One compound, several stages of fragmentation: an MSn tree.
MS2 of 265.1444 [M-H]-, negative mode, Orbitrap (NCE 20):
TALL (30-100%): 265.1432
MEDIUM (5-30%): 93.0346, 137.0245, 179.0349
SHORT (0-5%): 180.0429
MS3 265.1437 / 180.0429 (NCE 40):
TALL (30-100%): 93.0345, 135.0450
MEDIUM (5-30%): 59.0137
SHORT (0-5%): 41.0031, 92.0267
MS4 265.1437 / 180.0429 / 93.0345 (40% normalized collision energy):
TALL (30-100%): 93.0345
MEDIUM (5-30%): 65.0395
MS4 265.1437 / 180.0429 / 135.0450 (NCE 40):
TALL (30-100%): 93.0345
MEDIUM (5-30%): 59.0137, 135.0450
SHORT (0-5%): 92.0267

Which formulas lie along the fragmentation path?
C15H21O4-, minus C6H13 gives C9H8O4-, minus C3H3O3 gives C6H5O-
C15H21O4-, minus C6H13 gives C9H8O4-, minus CHO2 gives C8H7O2-
Identify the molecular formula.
C15H22O4
Enter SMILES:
CC(C)CCCC(C)(O)c1ccc(C(=O)O)cc1O
Compound:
S-Sydonic acid
Reported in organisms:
Aspergillus sydowii, Penicillium expansum, Penicillium aculeatum
